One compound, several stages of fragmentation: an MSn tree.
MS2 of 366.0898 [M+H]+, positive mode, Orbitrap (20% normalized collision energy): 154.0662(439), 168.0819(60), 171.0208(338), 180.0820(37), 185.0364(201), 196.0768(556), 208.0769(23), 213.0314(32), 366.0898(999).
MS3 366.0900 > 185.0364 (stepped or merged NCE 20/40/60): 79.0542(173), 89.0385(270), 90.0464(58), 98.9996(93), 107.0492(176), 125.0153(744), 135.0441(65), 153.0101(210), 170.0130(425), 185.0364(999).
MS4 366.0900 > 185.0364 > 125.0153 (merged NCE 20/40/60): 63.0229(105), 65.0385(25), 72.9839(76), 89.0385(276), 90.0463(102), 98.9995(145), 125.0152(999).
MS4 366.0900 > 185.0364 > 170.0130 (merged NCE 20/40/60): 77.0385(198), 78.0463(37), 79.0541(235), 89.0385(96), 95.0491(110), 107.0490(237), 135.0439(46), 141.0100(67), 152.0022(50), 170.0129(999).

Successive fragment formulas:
C18H18ClFNO4+ -(C9H8FNO2)-> C9H10ClO2+ -(C2H4O2)-> C7H6Cl+
C18H18ClFNO4+ -(C9H8FNO2)-> C9H10ClO2+ -(CH3)-> C8H7ClO2+
1. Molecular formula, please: C18H17ClFNO4
2. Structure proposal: COc1ccc(N2Cc3cc(Cl)cc(OC)c3OC(C)C2=O)cc1F
